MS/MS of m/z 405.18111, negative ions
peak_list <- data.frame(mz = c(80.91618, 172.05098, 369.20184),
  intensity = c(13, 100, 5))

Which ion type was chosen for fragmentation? [M+Cl]-. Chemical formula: C19H26N6O2. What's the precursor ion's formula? C19H26ClN6O2-. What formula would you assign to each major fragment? 172.05098 C9H6N3O-. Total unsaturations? 10. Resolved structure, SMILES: C1CN(CC)C(=O)N1C1CCN(C(=O)Nc2ccc(C)c3cn[nH]c23)CC1. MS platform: Orbitrap ID-X. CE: NCE 20%.
